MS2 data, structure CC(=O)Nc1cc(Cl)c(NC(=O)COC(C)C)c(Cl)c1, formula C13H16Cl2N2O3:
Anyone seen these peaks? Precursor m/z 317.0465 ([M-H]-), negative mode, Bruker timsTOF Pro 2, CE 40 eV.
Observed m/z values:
143.0245 25
151.0062 20
179.0016 461
181.0170 21
193.0169 25
200.9627 236
205.9890 288
206.9971 999
209.0127 31
215.9868 123
221.0125 257
222.0205 382
281.0704 31
CCS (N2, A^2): 171.6
